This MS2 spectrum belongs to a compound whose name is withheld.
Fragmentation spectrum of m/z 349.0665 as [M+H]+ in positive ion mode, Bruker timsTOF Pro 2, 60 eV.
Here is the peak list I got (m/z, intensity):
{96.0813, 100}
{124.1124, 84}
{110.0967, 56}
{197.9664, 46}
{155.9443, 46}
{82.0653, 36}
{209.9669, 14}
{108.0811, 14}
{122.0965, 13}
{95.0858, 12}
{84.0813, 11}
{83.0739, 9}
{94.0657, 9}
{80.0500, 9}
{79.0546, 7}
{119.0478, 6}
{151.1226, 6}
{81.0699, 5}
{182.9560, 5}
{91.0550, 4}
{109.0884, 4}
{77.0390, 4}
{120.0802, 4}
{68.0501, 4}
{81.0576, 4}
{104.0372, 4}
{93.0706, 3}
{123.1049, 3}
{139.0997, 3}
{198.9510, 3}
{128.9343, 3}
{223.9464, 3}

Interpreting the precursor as [M+H]+ gives M = 349.0665 - 1.0073, i.e. 348.0592 Da.
The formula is C15H17BrN4O (+1.9 ppm, RDBE 9).
Annotated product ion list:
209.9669 C7H5BrN3+, loss of C8H13NO
197.9664 C6H5BrN3+, loss of C9H13NO
155.9443 C5H3BrN+, loss of C10H15N3O
124.1124 C8H14N+, loss of C7H4BrN3O
110.0967 C7H12N+, loss of C8H6BrN3O
96.0813 C6H10N+, loss of C9H8BrN3O
82.0653 C5H8N+, loss of C10H10BrN3O
Annotated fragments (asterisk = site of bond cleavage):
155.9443 *c1cncc(Br)c1
124.1124 *C12CCCN(CCC1)C2
The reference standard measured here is 5-[3-(5-bromopyridin-3-yl)-1,2,4-oxadiazol-5-yl]-1-azabicyclo[3.3.1]nonane, C15H17BrN4O, Brc1cncc(-c2noc(C34CCCN(CCC3)C4)n2)c1.
